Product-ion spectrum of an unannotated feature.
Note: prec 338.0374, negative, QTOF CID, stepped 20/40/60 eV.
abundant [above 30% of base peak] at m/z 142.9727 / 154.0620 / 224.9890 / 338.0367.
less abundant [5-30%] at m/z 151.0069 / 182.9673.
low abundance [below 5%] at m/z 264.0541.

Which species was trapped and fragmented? [M-H]-. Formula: C14H14ClN3O3S. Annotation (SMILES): c1ccc(Cl)c(SCC(=O)Nc2nnc(C3CCCO3)o2)c1.
